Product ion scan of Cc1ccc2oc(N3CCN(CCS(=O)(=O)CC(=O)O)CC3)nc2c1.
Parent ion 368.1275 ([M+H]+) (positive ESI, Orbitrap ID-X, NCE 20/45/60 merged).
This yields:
68.0492 71 C4H6N+
70.0648 158 C4H8N+
80.0492 103 C5H6N+
82.0648 321 C5H8N+
96.0805 125 C6H10N+
134.0598 73 C8H8NO+
148.0628 204 C8H8N2O+
149.0707 644 C8H9N2O+
150.0581 91 C5H12NO2S+
161.0707 149 C9H9N2O+
162.0786 90 C9H10N2O+
175.0865 588 C10H11N2O+
201.1021 75 C12H13N2O+
230.1288 171 C13H16N3O+
324.1377 304 C15H22N3O3S+
368.1269 999 C16H22N3O5S+
